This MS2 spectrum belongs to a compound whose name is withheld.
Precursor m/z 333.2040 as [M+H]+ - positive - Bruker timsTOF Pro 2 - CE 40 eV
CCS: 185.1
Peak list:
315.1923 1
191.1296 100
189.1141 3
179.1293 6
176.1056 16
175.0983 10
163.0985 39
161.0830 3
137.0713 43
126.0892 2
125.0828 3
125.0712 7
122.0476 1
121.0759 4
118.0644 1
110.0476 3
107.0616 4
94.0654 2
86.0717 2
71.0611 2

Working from [M+H]+: M = 333.2040 - 1.0073 = 332.1967 Da.
Mass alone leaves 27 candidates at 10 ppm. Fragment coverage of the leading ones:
C16H24N6O2 +2.0 ppm, 100%
C20H28O4 -6.1 ppm, 71%
C11H22F2N10 -9.0 ppm, 93%
C14H23F3N6 +9.3 ppm, 93%
Second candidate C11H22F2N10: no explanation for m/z 315.1923. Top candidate C16H24N6O2: C16H23N6O+.
Assigned: C16H24N6O2; ppm error +2.0; rings + double bonds 8.
The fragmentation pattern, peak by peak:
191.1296 C10H15N4+, loss of C6H10N2O2
179.1293 C9H15N4+, loss of C7H10N2O2
176.1056 C11H14NO+, loss of C5H11N5O
175.0983 C9H11N4+, loss of C7H14N2O2
163.0985 C8H11N4+, loss of C8H14N2O2
137.0713 C7H9N2O+, loss of C9H16N4O
125.0712 C6H9N2O+, loss of C10H16N4O
121.0759 C7H9N2+, loss of C9H16N4O2
107.0616 C6H7N2+, loss of C10H18N4O2
Which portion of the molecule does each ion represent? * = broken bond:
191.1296 *CC1CC(c2nnc(N(C)C)[nH]2)CC1*
179.1293 *C1CC(c2nnc(N(C)C)[nH]2)CC1*
175.0983 *C1CC(c2nnc(N(C)C)[nH]2)CC1*
137.0713 *CNc1ncccc1OC
Best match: COc1cccnc1NCC1CC(c2nnc(N(C)C)[nH]2)CC1O [C16H24N6O2]
